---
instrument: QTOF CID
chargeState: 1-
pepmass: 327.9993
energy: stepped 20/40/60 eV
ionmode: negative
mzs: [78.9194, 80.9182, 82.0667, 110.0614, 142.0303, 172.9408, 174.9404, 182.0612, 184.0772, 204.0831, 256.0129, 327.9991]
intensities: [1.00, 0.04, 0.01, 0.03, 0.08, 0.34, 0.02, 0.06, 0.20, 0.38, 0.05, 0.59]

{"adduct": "[M-H]-", "formula": "C13H13BrFNO3", "name": "1-(4-bromo-3-fluorobenzoyl)piperidine-2-carboxylic acid", "smiles": "O=C(O)C1CCCCN1C(=O)c1ccc(Br)c(F)c1"}
